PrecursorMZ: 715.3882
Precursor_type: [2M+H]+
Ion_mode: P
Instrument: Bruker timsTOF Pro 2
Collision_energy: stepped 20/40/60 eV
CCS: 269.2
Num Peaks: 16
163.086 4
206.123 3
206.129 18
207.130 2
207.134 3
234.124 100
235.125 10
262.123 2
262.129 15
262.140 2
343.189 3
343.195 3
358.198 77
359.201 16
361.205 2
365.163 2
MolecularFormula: C17H23N7O2. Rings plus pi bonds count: 10. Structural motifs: amide; lactam; pyrazole. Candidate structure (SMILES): CCN1C(=O)CC(C(=O)N2CCn3ncnc3C2)C1c1cnn(C)c1C.
